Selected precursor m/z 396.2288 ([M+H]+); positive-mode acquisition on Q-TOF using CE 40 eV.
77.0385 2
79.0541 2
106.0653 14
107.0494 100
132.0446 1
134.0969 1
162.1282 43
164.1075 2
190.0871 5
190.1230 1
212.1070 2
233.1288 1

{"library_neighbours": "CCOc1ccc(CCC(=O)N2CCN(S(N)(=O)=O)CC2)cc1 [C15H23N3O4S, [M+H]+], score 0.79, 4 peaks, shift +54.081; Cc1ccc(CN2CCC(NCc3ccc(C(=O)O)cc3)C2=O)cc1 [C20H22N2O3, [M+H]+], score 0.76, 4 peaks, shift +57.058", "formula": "C23H29N3O3", "fragments": "190.0871 C11H12NO2+; 162.1282 C11H16N+; 107.0494 C7H7O+; 106.0653 C7H8N+", "diagnostic_ions": "77.0385 = phenyl", "smiles": "CCN(CC)C(=O)C(NC(=O)N(Cc1cccc(O)c1)C1CC1)c1ccccc1", "name": "2-({cyclopropyl[(3-hydroxyphenyl)methyl]carbamoyl}amino)-N,N-diethyl-2-phenylacetamide"}
